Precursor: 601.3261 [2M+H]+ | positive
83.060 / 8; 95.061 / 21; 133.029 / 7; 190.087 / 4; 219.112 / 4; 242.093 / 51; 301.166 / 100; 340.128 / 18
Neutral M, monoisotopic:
300.1586
Neutral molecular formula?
C16H20N4O2
Assign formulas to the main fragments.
301.166 C16H21N4O2+, 242.093 C13H12N3O2+, 95.061 C5H7N2+
SMILES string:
c1nn(C)cc1CNC(=O)c1cccc(C(=O)NCCC)c1
Instrument:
Bruker timsTOF Pro 2
CE:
20/40/60 eV combined
CCS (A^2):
239.7
